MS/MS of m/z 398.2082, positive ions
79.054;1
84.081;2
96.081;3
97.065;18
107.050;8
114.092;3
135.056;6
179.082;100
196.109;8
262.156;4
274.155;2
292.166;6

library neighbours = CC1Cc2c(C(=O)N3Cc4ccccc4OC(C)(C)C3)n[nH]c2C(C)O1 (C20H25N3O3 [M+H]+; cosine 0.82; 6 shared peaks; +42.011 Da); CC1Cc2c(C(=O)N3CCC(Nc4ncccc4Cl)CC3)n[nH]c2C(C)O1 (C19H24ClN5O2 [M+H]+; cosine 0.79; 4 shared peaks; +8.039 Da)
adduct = [M+H]+
formula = C22H27N3O4
smiles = CC1Cc2c(C(=O)N3Cc4ccccc4OC4(CCOCC4)C3)n[nH]c2C(C)O1
instrument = Bruker timsTOF Pro 2
collision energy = 40 eV
ccs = 194.5
